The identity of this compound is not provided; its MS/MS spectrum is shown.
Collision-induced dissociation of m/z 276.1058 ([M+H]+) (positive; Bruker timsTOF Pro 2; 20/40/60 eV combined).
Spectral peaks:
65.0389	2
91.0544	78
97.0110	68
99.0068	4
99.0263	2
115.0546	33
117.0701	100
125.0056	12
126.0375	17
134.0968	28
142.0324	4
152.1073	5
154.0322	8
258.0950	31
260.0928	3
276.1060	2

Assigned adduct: [M+H]+. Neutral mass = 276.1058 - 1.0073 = 275.0985 Da.
10 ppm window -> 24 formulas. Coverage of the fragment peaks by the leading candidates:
C15H17NO2S +1.9 ppm, 98%
C12H18FNO3S -2.3 ppm, 82%
C10H18ClN5S +5.0 ppm, 75%
C8H14FN7OS +7.5 ppm, 90%
Looks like C15H17NO2S is the answer: fragments fit, +1.9 ppm, RDBE 8.
Candidate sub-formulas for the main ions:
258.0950 C15H16NOS+, loss of water (H2O)
134.0968 C9H12N+, loss of C6H6O2S
126.0375 C6H8NS+, loss of C9H10O2
117.0701 C9H9+, loss of C6H9NO2S
115.0546 C9H7+, loss of C6H11NO2S
97.0110 C5H5S+, loss of C10H13NO2
91.0544 C7H7+, loss of C8H11NO2S; benzyl/tropylium
Conclusion: N-(2-hydroxy-3-phenylpropyl)-2-(thiophen-2-yl)acetamide, C15H17NO2S, O=C(Cc1cccs1)NCC(O)Cc1ccccc1.
